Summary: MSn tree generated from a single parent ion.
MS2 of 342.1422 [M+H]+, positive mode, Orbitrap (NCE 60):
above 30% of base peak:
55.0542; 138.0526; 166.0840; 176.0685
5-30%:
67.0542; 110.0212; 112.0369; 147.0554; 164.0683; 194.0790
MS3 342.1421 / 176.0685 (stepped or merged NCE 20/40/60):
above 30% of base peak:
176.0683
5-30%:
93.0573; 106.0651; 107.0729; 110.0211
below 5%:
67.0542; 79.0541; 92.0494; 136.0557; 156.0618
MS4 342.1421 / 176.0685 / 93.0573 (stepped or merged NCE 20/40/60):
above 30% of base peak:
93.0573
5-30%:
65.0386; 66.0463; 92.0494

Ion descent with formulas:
C16H19F3N3O2+, minus C8H10N2O2 gives C8H9F3N+, minus C2H2F3 gives C6H7N+
{"formula": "C16H18F3N3O2", "smiles": "O=C1CN(C(=O)C2CCN(CC(F)(F)F)CC2)c2ccccc2N1"}
